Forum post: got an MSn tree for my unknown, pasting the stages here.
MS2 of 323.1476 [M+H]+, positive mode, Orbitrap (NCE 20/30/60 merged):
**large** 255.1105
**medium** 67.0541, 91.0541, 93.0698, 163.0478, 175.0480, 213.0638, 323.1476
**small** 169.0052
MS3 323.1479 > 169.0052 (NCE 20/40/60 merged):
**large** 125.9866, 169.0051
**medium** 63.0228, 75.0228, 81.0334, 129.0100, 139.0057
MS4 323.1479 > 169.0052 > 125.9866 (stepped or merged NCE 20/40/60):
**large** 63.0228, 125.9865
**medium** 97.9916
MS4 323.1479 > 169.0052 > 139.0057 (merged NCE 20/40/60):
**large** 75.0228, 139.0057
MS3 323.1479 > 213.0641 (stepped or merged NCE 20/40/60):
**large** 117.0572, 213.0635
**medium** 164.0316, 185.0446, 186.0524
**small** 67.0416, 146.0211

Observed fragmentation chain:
C16H18F3N4+ -(C6H10N2)-> C10H8F3N2+
{"formula": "C16H17F3N4", "smiles": "FC(F)(F)c1ccnc(N2C3CCC2CC(n2cccn2)C3)c1"}
